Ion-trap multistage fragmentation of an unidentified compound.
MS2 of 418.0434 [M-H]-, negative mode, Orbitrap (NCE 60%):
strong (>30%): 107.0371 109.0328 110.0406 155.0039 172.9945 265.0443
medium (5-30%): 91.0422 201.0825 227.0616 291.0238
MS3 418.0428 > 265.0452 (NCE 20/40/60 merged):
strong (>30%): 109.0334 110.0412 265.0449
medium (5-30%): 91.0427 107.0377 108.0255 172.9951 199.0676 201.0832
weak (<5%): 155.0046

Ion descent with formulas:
C19H14ClFN3O3S- -(C7H4ClNO)-> C12H10FN2O2S-
Formula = C19H15ClFN3O3S
Smiles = O=C(Nc1ccc(Cl)cc1)Nc1ccc(S(=O)(=O)Nc2ccc(F)cc2)cc1
